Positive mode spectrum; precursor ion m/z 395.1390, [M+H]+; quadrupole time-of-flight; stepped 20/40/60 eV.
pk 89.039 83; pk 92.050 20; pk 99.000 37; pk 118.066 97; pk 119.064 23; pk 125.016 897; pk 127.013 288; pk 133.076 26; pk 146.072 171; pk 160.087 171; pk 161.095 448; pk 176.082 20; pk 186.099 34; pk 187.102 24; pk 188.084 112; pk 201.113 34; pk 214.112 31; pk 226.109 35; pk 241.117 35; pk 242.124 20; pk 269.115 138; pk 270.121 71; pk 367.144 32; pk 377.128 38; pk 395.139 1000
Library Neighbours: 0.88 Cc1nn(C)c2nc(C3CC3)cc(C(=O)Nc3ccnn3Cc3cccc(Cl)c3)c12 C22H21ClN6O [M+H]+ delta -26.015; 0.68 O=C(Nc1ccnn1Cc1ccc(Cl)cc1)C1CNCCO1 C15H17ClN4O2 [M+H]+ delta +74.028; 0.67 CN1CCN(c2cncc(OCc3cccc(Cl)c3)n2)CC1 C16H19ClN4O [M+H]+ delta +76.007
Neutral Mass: 394.1309
Formula: C20H19ClN6O
Fragments: 160.087 C9H10N3+, 146.072 C8H8N3+, 125.016 C7H6Cl+
Diagnostic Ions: 125.016 = chlorobenzyl
Groups: amide; benzene ring; pyridine; pyrazole; aryl chloride
Smiles: Cc1cc(C(=O)Nc2ccnn2Cc2cccc(Cl)c2)c2c(C)nn(C)c2n1
Name: N-{1-[(3-chlorophenyl)methyl]-1H-pyrazol-5-yl}-1,3,6-trimethyl-1H-pyrazolo[3,4-b]pyridine-4-carboxamide
